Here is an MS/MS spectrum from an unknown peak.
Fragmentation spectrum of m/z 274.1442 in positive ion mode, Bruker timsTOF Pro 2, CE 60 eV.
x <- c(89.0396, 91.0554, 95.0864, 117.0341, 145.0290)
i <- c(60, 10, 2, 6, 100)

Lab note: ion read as [M+H]+, so M = 274.1442 - 1.0073 = 273.1369 Da.
The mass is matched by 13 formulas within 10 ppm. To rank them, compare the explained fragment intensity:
C16H19NO3 +1.6 ppm, 100%
C9H19N7OS -0.9 ppm, 97%
C13H20FNO4 -2.6 ppm, 97%
C11H22F3NOS -1.8 ppm, 96%
Formula C16H19NO3 matches the most product ion signal (+1.6 ppm, 8 rings plus double bonds).
Going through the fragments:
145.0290 C9H5O2+, loss of C7H15NO
117.0341 C8H5O+, loss of C8H15NO2
91.0554 C7H7+, loss of C9H13NO3
89.0396 C7H5+, loss of C9H15NO3
Product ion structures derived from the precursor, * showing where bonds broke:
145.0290 *C(=O)c1coc2ccccc12
117.0341 *c1coc2ccccc12
The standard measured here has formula C16H19NO3 and structure c1(C(=O)NC2CCOC(C)(C)C2)coc2ccccc12.
The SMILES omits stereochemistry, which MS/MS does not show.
